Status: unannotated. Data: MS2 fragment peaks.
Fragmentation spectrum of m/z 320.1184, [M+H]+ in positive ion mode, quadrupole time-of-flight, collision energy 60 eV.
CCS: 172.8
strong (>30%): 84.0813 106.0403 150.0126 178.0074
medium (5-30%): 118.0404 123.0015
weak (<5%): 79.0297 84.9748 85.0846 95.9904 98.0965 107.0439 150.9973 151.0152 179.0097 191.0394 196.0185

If [M+H]+ is correct, the neutral compound is 320.1184 - 1.0073 = 319.1111 Da.
53 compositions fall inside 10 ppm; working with C14H17N5O2S (+2.6 ppm; RDBE 9).
Sub-formulas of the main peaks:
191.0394 C8H7N4S+, loss of C6H11NO2
178.0074 C7H4N3OS+, loss of C7H14N2O
150.0126 C6H4N3S+, loss of C8H14N2O2
123.0015 C5H3N2S+, loss of C9H15N3O2
84.0813 C5H10N+, loss of C9H8N4O2S
79.0297 C4H3N2+, loss of C10H15N3O2S
Candidate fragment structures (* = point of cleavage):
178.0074 *C(=O)c1csc(-c2cn[nH]c2)n1
150.0126 *c1csc(-c2cn[nH]c2)n1
All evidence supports C14H17N5O2S with the connectivity CN(C(=O)c1csc(-c2cn[nH]c2)n1)C1CCCCNC1=O.
